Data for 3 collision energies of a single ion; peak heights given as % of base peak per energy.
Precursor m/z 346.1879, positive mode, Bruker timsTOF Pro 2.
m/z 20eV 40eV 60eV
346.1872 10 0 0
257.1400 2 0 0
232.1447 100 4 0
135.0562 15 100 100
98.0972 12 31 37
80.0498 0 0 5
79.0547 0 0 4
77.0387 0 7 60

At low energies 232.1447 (C13H18N3O+) dominates the spectrum; 135.0562 (C7H7N2O+) does so at high energies.
By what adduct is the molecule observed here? [M+H]+
Elemental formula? C17H23N5O3
Annotated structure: C(=O)(c1cc(C2CC2)[nH]n1)N1CCCCCC1c1noc(COC)n1
